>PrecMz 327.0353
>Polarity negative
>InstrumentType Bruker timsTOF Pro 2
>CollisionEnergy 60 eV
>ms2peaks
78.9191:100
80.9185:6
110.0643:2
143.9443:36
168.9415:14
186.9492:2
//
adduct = [M-H]-
formula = C13H17BrN2O3
diagnostic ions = 78.9191 = bromide
rdbe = 6
smiles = CCOC(=O)C1CCCN(C(=O)c2cc(Br)c[nH]2)C1
